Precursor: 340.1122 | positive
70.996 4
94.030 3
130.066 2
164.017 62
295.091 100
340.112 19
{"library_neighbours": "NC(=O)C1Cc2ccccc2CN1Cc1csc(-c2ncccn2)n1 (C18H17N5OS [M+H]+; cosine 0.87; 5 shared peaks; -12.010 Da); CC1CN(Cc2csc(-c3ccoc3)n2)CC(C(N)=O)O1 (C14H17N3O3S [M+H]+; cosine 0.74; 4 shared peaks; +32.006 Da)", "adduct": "[M+H]+", "neutral_mass": "339.1041", "candidate_formulas": "C13H12F3N7O (-1.8 ppm), C18H17N3O2S (+2.3 ppm), C11H18FN3O8 (-8.5 ppm), C11H22N3O5PS (+9.3 ppm); 74 CHNOPSFCl formulas within 10 ppm", "formula": "C18H17N3O2S", "fragments": "295.091 C17H15N2OS+; 164.017 C8H6NOS+; 94.030 C5H4NO+", "groups": "amide; tertiary amine; benzene ring; furan; thiazole", "smiles": "NC(=O)C1c2ccccc2CCN1Cc1csc(-c2ccoc2)n1", "instrument": "Bruker timsTOF Pro 2", "collision_energy": "stepped 20/40/60 eV", "ccs": "177.4"}
